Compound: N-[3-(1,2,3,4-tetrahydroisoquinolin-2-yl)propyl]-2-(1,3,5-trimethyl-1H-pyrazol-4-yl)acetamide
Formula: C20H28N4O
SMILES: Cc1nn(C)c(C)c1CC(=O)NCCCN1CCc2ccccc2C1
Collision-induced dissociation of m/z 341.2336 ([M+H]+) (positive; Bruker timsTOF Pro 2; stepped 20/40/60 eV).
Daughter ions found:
peak_mz;Intensity;annotation
123.092;1.00;C7H11N2+
146.096;0.02;C10H12N+
151.087;0.08;C8H11N2O+
180.114;0.04;C9H14N3O+
208.145;0.38;C11H18N3O+
341.234;0.50;C20H29N4O+
CCS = 186.0
